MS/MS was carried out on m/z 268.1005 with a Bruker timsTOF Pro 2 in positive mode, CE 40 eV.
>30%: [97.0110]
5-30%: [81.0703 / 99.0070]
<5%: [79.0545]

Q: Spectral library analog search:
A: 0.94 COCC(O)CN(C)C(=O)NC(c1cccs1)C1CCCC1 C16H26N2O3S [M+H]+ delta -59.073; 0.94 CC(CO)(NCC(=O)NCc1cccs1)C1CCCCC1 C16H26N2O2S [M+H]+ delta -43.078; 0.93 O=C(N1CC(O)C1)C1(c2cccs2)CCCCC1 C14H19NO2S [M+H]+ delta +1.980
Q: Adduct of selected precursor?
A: [M+H]+
Q: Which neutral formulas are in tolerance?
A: C13H17NO3S (+1.2 ppm), C13H15ClFN3 (-2.4 ppm), C10H15F2NO5 (+5.2 ppm); 17 CHNOPSFCl formulas within 10 ppm
Q: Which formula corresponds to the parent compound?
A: C13H17NO3S
Q: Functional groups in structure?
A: carboxylic acid; amide; thiophene
Q: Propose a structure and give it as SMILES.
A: O=C(O)C1CCCC(C(=O)NCc2ccsc2)C1
